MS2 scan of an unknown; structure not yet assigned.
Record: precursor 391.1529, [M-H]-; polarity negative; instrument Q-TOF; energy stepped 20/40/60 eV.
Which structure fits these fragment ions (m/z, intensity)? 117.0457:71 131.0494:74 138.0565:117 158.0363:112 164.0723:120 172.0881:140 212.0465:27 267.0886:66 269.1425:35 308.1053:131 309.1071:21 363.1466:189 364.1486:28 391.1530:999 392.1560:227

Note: [M-H]- assumed; M = 391.1529 + 1.0073 = 392.1602 Da.
128 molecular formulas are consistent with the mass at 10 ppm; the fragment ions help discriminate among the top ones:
C20H20N6O3 +1.2 ppm, 81%
C17H21FN6O4 -1.7 ppm, 80%
C20H28N2O2S2 +2.4 ppm, 80%
Tie-break: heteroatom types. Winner C20H20N6O3 (+1.2 ppm, RDBE 14); runner-up C17H21FN6O4 needs more element kinds.
Subformula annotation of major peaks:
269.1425 C15H17N4O-, loss of C5H2N2O2
164.0723 C9H10NO2-, loss of C11H9N5O
138.0565 C7H8NO2-, loss of C13H11N5O
131.0494 C9H7O-, loss of C11H12N6O2
Annotated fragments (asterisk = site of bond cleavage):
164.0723 *C1CCCN1C(=O)c1ccco1
138.0565 *CCN(*)C(=O)c1ccco1
We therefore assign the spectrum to O=C(Nc1cccc(-c2nnnn2C2CC2)c1)C1CCCN1C(=O)c1ccco1, a compound of formula C20H20N6O3.
